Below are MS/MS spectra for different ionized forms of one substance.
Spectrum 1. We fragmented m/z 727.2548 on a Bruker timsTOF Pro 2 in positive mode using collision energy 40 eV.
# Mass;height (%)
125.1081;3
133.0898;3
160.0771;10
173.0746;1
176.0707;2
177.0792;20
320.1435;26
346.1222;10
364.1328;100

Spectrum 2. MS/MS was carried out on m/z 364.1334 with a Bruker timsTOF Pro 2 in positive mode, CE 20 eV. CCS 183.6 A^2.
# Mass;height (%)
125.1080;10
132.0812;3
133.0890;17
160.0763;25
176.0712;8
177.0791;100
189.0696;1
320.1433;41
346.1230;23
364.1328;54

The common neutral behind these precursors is 363.1238 from 727.2548 as [2M+H]+; 363.1261 from 364.1334 as [M+H]+.
FORMULA	C17H21N3O4S
FRAGMENTS	from the [M+H]+ precursor, 346.1230 C17H20N3O3S+, 320.1433 C16H22N3O2S+, 177.0791 C10H11NO2+, 160.0763 C10H10NO+, 133.0890 C9H11N+
SMILES	CC(C)Cn1cnc(S(=O)(=O)N2CCCc3cc(C(=O)O)ccc32)c1
